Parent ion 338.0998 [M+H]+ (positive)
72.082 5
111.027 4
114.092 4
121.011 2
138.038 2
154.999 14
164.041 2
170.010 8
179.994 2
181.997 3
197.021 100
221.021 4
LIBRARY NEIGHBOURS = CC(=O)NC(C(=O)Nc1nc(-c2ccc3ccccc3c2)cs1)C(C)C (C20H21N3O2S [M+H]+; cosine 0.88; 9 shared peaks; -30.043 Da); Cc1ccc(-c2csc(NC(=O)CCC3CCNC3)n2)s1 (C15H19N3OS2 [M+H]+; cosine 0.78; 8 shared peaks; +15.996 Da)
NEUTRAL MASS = 337.0919
FORMULA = C15H19N3O2S2
PRECURSOR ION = C15H20N3O2S2+
FRAGMENTS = 221.021 C10H9N2S2+; 197.021 C8H9N2S2+; 72.082 C4H10N+
RDBE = 8
SMILES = N(C(=O)C(NC(C)=O)C(C)C)c1nc(-c2ccc(C)s2)cs1
INSTRUMENT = Bruker timsTOF Pro 2
COLLISION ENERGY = 40 eV
CCS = 180.0
